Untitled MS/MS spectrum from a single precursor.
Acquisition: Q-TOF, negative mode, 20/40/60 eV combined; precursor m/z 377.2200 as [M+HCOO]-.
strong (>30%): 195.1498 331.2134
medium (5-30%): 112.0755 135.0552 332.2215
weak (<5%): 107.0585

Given [M+HCOO]-, one obtains M = 377.2200 - 44.9982 = 332.2218 Da.
formula_candidates=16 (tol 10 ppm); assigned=C18H28N4O2; error=+1.7 ppm; rdbe=7
Fragment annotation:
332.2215 C18H28N4O2-, loss of CHO2
331.2134 C18H27N4O2-, loss of formic acid from the adduct (CH2O2)
195.1498 C11H19N2O-, loss of C8H10N2O3
135.0552 C7H7N2O-, loss of C12H22N2O3
112.0755 C6H10NO-, loss of C13H19N3O3
Candidate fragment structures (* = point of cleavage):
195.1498 *N1CCCC(NC(=O)C2CCCC2)C1
135.0552 *C(=O)Cc1c(C)n[nH]c1C
112.0755 *NC(=O)C1CCCC1
The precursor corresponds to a C18H28N4O2 species with structure Cc1n[nH]c(C)c1CC(=O)N1CCCC(NC(=O)C2CCCC2)C1.
